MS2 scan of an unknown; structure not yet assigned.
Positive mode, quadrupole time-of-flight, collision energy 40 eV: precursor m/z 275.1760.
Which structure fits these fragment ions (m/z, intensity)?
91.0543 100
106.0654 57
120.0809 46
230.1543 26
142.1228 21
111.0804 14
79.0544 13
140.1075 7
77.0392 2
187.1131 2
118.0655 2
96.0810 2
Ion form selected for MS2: [M+H]+. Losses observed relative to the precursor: CH3NO (formamide (or NH3 + CO)) to 230.1543. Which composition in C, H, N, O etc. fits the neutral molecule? C16H22N2O2. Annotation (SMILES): C1CC2OCCCC2CN1C(=O)C(N)c1ccccc1.
